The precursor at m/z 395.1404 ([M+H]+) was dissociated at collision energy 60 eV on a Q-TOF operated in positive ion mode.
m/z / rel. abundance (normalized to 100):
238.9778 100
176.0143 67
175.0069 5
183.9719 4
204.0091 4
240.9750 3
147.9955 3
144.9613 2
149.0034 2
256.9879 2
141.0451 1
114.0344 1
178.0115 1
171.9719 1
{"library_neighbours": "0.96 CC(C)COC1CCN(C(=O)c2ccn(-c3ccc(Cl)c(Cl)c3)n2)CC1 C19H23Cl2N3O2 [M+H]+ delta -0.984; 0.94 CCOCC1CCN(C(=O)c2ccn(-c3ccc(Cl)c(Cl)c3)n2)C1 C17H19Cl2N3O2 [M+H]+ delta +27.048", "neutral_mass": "394.1327", "candidate_formulas": "C19H24Cl2N4O (+1.0 ppm), C19H23ClF4O2 (+2.2 ppm), C15H24FN2O7P (+6.6 ppm); 156 CHNOPSFCl formulas within 10 ppm", "formula": "C19H24Cl2N4O", "name": "(2-{1-[1-(3,4-dichlorophenyl)-1H-pyrazole-3-carbonyl]piperidin-4-yl}ethyl)dimethylamine", "smiles": "CN(C)CCC1CCN(C(=O)c2ccn(-c3ccc(Cl)c(Cl)c3)n2)CC1"}
